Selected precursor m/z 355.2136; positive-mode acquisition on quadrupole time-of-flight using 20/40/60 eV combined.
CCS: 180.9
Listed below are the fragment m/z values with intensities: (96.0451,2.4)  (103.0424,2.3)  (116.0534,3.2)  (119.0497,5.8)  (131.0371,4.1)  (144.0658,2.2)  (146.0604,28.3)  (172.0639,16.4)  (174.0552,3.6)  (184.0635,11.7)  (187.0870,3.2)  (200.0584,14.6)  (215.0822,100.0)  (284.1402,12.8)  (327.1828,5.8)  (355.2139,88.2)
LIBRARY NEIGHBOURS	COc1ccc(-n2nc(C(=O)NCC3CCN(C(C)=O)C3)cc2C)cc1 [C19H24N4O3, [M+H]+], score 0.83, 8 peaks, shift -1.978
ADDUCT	[M+H]+
CANDIDATE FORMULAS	C20H26N4O2 (+2.1 ppm), C20H34OS2 (+3.4 ppm), C17H32F2O3S (+6.5 ppm), C18H25F3N4 (+9.0 ppm); 39 CHNOPSFCl formulas within 10 ppm
FORMULA	C20H26N4O2
FRAGMENTS	327.1828 C18H23N4O2+, 284.1402 C16H18N3O2+, 215.0822 C12H11N2O2+, 200.0584 C11H8N2O2+, 187.0870 C11H11N2O+, 184.0635 C11H8N2O+, 172.0639 C10H8N2O+
SMILES	COc1ccc(-n2nc(C(=O)N3CCC(N4CCCC4)C3)cc2C)cc1
NAME	1'-[1-(4-methoxyphenyl)-5-methyl-1H-pyrazole-3-carbonyl]-1,3'-bipyrrolidine
